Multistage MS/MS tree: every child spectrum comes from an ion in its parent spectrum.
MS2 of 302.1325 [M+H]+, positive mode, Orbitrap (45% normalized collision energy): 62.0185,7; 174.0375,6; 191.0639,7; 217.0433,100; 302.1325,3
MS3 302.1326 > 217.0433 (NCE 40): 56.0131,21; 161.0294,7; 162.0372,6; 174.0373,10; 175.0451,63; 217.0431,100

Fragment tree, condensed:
C16H20N3OS+ -(C5H11N)-> C11H9N2OS+
Which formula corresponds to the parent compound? C16H19N3OS. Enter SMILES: C(=O)(NCc1cncc(-c2cccs2)c1)NC1CCCC1.
